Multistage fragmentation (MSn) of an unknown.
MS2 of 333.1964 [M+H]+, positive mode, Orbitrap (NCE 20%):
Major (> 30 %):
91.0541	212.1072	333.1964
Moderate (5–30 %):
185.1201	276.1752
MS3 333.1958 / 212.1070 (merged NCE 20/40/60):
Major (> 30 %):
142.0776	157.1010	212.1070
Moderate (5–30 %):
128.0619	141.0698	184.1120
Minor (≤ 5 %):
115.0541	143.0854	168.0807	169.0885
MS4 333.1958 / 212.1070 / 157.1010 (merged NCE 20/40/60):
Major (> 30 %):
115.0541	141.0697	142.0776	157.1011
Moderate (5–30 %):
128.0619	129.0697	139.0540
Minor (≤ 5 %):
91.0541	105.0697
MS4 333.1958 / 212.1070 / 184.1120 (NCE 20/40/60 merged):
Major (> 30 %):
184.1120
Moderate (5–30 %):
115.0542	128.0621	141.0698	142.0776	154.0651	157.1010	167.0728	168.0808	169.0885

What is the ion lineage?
C22H25N2O+, minus C8H11N gives C14H14NO+, minus C2HNO gives C12H13+
C22H25N2O+, minus C8H11N gives C14H14NO+, minus CO gives C13H14N+
Which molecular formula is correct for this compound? C22H24N2O. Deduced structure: c1(C)cc(-c2cc(C(=O)N(C)Cc3ccccc3)c(C)[nH]2)ccc1C.
